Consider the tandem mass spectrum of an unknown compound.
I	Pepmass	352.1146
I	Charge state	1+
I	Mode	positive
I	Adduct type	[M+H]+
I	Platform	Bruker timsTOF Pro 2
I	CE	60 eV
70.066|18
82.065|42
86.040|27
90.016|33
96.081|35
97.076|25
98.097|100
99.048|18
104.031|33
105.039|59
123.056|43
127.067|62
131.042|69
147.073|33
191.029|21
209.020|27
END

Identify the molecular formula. C13H19F2N3O4S
Top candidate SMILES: C1(C)CCCN(S(=O)(=O)c2c(C(F)F)c(C)nn2C)C1C(=O)O
